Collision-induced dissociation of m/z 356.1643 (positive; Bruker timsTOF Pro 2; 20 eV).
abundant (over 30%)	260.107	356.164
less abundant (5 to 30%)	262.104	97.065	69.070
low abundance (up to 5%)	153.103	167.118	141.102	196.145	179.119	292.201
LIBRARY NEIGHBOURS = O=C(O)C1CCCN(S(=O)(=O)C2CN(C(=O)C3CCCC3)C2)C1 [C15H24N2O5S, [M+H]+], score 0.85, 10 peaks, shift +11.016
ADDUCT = [M+H]+
FORMULA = C16H25N3O4S
FRAGMENTS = 260.107 C10H18N3O3S+, 97.065 C6H9O+, 69.070 C5H9+
SMILES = CC(C)c1cc(CNS(=O)(=O)C2CN(C(=O)C3CCCC3)C2)on1
